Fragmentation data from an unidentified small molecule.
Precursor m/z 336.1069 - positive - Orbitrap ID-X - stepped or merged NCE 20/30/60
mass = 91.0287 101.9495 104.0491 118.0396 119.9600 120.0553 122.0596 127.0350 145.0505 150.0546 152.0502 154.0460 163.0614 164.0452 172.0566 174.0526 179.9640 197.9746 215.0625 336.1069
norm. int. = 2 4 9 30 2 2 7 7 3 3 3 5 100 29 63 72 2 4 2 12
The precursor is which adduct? [M+H]+
From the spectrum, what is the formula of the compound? C15H12F3N5O
Canonical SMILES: CC(NC(=O)c1ccnc2ccnn12)c1ccc(C(F)(F)F)nc1
